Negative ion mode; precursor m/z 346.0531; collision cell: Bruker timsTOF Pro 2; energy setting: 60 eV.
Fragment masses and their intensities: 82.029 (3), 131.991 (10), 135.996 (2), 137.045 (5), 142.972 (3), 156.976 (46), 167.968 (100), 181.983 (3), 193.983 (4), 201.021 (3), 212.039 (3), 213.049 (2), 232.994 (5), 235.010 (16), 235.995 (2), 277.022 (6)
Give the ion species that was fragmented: [M-H]-. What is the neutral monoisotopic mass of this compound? 347.0608. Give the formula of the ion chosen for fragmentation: C15H13ClN5OS-. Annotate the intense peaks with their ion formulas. 235.010 C11H8ClN2S-; 167.968 C7H3ClNS-; 131.991 C7H2NS-. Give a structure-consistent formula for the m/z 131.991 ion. C7H2NS-. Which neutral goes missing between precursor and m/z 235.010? C4H5N3O. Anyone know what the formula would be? C15H14ClN5OS. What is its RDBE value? 11. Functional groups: amide, benzene ring, piperidine, thiazole, aryl chloride. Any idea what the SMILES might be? O=C(c1c[nH]nn1)N1CCC(c2nc3cc(Cl)ccc3s2)CC1.
